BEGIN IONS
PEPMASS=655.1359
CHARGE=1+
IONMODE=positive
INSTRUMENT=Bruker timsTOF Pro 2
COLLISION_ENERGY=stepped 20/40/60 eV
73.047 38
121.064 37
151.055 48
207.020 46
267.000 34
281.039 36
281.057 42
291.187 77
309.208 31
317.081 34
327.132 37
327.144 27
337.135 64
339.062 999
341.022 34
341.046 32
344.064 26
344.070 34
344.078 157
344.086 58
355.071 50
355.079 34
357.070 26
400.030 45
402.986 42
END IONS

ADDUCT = [2M+Na]+
NEUTRAL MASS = 316.0718
FORMULA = C11H11F3N6S
RDBE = 8
SMILES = FC(F)(F)c1nnc2n1CCN(c1nc(C3CC3)ns1)C2
NAME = 3-cyclopropyl-5-[3-(trifluoromethyl)-5H,6H,7H,8H-[1,2,4]triazolo[4,3-a]pyrazin-7-yl]-1,2,4-thiadiazole
